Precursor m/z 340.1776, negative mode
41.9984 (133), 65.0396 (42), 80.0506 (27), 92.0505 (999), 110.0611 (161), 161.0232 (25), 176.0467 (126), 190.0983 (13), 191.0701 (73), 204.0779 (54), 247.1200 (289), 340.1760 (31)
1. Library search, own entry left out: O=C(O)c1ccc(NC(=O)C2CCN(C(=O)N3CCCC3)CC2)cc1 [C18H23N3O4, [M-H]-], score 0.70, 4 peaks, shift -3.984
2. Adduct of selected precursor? [M-H]-
3. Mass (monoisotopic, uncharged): 341.1852
4. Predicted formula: C18H23N5O2
5. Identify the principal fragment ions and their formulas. 247.1200 C12H15N4O2-, 110.0611 C6H8NO-, 92.0505 C6H6N-
6. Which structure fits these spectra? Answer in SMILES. N(C)(C(=O)C1CCCN(C(=O)Nc2ccccc2)C1)c1cnn(C)c1
7. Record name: N3-methyl-N3-(1-methyl-1H-pyrazol-4-yl)-N1-phenylpiperidine-1,3-dicarboxamide
8. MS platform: Orbitrap ID-X, MSn scans merged into one pseudo-MS2
9. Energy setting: merged NCE 20/30/40/60
